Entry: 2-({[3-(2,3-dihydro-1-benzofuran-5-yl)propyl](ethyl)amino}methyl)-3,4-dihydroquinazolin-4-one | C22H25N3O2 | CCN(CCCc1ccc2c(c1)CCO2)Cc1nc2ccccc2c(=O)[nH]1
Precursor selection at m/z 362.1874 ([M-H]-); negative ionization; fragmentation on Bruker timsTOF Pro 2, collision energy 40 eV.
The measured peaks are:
145.040 4 C8H5N2O-, 158.049 70 C9H6N2O-, 172.052 8 C9H6N3O-,
186.067 10 C10H8N3O-, 200.083 3 C11H10N3O-, 202.098 13 C11H12N3O-,
334.157 3 C20H20N3O2-, 362.188 100 C22H24N3O2-
Ion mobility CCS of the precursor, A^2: 190.2
